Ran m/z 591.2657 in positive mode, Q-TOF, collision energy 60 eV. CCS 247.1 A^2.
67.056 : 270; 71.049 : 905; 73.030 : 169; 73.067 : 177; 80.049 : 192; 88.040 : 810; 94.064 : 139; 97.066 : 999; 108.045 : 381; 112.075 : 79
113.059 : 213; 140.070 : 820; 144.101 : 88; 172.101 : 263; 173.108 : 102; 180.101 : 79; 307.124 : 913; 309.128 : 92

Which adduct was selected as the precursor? [2M+Na]+. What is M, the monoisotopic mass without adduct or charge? 284.1372. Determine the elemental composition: C13H20N2O5. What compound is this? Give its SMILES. COCc1cc(C(=O)N2CC(OC)CC2COC)no1.
